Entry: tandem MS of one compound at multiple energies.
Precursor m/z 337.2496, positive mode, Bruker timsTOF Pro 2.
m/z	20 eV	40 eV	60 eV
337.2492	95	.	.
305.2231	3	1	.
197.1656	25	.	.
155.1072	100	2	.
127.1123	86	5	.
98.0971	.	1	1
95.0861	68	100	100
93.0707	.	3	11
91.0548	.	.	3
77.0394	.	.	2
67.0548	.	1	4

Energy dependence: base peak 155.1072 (C9H15O2+) at low CE -> 95.0861 (C7H11+) at high CE.
Which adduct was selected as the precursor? [M+H]+
Formula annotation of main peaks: 197.1656 C11H21N2O+; 155.1072 C9H15O2+; 127.1123 C8H15O+; 95.0861 C7H11+; 93.0707 C7H9+
Formula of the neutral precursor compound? C19H32N2O3
Canonical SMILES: COCCC1(C(=O)N2CCCC(C(=O)N3CCCC3)C2)CCCC1
